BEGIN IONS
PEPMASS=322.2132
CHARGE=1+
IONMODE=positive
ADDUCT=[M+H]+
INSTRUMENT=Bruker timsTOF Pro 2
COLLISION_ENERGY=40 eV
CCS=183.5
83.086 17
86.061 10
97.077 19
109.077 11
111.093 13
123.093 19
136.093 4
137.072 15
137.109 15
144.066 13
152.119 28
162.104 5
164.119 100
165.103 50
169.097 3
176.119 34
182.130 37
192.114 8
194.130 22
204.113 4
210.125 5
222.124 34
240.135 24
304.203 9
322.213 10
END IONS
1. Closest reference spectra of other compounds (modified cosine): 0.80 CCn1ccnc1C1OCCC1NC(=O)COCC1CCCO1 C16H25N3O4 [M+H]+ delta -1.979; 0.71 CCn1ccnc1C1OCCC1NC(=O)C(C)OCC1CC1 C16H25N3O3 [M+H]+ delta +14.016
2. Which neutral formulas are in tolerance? C17H27N3O3 (+2.1 ppm), C12H28ClN7O (+4.8 ppm), C14H31N3O3S (-8.4 ppm); 15 CHNOPSFCl formulas within 10 ppm
3. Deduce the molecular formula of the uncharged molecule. C17H27N3O3
4. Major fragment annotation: 182.130 C9H16N3O+; 165.103 C9H13N2O+; 164.119 C9H14N3+
5. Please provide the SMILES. CCn1ccnc1C1OCCC1NC(=O)COC1CCCCC1
